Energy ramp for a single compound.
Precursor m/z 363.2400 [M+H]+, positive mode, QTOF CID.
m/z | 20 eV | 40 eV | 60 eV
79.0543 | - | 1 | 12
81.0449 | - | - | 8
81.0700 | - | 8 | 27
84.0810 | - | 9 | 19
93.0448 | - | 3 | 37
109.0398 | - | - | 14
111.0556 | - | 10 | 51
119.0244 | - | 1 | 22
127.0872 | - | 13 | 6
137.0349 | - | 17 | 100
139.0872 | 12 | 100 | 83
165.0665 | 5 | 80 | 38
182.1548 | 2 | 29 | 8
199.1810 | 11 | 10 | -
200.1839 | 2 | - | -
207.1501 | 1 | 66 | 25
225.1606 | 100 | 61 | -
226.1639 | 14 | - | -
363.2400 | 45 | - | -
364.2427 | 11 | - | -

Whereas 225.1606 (C12H21N2O2+) is the most intense fragment under gentle conditions, 137.0349 (C6H5N2O2+) prevails under harsh ones.
- Formula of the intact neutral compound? C19H30N4O3
- Structure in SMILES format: CCn1cccc(NC(=O)NC2CCN(C3CCCCC3O)CC2)c1=O
